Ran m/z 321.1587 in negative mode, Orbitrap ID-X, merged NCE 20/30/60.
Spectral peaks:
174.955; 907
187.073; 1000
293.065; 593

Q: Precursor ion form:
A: [M+Cl]-
Q: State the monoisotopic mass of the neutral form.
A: 286.1893
Q: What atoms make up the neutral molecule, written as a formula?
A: C14H26N2O4
Q: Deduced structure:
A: CCC(CC)(CNC(=O)N1CCC(C)(C(=O)O)C1)OC
